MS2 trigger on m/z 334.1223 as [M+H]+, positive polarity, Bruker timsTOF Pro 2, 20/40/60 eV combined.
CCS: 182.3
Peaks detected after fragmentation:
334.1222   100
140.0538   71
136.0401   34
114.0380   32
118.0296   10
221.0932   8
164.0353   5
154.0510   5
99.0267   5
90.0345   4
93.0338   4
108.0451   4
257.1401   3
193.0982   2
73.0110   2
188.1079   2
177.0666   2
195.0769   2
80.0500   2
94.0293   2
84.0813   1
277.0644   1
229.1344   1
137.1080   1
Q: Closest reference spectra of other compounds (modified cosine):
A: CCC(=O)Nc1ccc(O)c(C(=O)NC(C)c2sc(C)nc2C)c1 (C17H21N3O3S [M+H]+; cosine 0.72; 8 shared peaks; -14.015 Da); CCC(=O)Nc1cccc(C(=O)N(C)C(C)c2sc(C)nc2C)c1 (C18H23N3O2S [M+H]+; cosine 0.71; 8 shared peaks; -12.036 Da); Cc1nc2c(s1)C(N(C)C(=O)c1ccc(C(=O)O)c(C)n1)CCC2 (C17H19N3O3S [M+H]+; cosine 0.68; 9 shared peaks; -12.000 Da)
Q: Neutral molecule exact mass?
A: 333.1147
Q: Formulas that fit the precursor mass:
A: C16H19N3O3S (+0.9 ppm), C10H25Cl2N5OS (-2.0 ppm), C13H17F6NO2 (-4.0 ppm), C15H24ClNO3S (-4.6 ppm); 65 CHNOPSFCl formulas within 10 ppm
Q: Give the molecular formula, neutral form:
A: C16H19N3O3S
Q: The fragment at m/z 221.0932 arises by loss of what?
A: C5H7NS
Q: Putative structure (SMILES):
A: Cc1nc(C)c(C(C)N(C)C(=O)c2ccc(C(=O)O)c(C)n2)s1
